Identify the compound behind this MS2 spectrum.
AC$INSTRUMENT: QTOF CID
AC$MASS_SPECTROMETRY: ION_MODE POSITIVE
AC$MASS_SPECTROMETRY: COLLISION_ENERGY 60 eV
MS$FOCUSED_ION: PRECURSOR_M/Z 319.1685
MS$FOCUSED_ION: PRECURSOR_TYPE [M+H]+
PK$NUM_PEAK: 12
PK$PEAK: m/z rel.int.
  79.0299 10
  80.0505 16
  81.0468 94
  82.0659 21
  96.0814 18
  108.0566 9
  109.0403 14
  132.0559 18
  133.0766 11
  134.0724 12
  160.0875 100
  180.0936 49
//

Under [M+H]+, neutral M equals 319.1685 - 1.0073 = 318.1612 Da.
Q: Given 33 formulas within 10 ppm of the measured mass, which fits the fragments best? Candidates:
C12H20F2N6O2 -1.1 ppm, 95%
C15H19FN6O +2.5 ppm, 100%
C13H24FN4O2P -2.7 ppm, 95%
C15H22N6S -4.5 ppm, 100%
NOTE: C15H19FN6O and C15H22N6S tie on coverage -> reporting C15H19FN6O (+2.5 ppm, RDBE 9)
Observed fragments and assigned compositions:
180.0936 C9H11FN3+, loss of C6H9N3O
133.0766 C8H9N2+, loss of C7H11FN4O
132.0559 C7H6N3+, loss of C8H14FN3O
109.0403 C5H5N2O+, loss of C10H15FN4
96.0814 C6H10N+, loss of C9H10FN5O
82.0659 C5H8N+, loss of C10H12FN5O
Substructures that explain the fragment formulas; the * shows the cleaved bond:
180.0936 *CC1CC(F)CN1c1ccncn1
109.0403 *C(=O)Cc1ccn[nH]1
Pretty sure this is CN(CC1CC(F)CN1c1ccncn1)C(=O)Cc1ccn[nH]1 - formula checks out as C15H19FN6O.
